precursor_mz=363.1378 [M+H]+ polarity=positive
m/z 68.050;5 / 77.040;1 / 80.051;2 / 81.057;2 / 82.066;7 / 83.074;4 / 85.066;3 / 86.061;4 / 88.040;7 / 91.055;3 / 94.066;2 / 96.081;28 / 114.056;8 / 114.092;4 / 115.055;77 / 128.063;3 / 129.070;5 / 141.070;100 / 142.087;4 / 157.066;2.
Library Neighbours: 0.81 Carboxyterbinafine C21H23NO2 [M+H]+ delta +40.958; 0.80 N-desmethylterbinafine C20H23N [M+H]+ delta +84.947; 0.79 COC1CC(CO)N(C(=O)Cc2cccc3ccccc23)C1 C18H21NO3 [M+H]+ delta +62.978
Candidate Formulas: C16H16F2N6O2 (+0.7 ppm), C18H22N2O4S (+1.4 ppm), C11H19FN8O3S (+5.6 ppm); 103 CHNOPSFCl formulas within 10 ppm
Formula: C18H22N2O4S
Fragments: 141.070 C11H9+; 114.056 C5H8NO2+; 96.081 C6H10N+; 88.040 C3H6NO2+; 82.066 C5H8N+
Smiles: C1CC(NS(=O)(=O)c2c(C)ccc3ccccc23)CCN1CC(=O)O
Instrument: Bruker timsTOF Pro 2
Collision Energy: 60 eV
Ccs: 181.0
